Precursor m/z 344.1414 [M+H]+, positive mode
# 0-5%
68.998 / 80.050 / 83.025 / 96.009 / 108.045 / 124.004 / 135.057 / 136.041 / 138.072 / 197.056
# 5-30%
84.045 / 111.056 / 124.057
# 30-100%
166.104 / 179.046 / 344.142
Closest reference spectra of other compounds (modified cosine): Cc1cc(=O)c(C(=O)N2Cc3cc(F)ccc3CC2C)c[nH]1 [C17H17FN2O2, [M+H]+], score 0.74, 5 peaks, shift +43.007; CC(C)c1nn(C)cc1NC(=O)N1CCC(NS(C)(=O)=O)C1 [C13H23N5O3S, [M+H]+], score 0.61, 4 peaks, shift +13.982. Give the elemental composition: C18H18FN3O3. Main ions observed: 179.046 C8H7N2O3+; 166.104 C10H13FN+; 124.057 C7H7FN+. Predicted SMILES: C1N(C(=O)c2c[nH]c(=O)n(C3CC3)c2=O)c2cc(F)ccc2C1(C)C. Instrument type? Bruker timsTOF Pro 2. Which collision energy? stepped 20/40/60 eV. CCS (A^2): 180.4.
